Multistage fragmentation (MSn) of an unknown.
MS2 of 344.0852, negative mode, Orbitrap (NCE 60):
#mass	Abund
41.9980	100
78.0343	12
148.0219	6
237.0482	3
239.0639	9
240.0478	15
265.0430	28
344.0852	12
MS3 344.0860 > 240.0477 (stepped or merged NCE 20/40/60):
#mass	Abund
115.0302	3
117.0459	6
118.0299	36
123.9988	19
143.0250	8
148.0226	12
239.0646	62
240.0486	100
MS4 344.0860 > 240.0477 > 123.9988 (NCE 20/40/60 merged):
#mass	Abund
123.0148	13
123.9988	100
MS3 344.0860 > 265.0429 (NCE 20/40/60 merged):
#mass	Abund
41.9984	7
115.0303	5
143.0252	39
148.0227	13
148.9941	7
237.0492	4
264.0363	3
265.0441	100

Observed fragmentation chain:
C20H14N3OS- -(C5H5N)-> C15H9N2OS-
State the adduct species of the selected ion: [M-H]-
Molecular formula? C20H15N3OS
Enter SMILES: c1cncc(C(=O)Nc2ccc(-c3nc4ccc(C)cc4s3)cc2)c1
Annotated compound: N-[4-(6-methyl-1,3-benzothiazol-2-yl)phenyl]pyridine-3-carboxamide
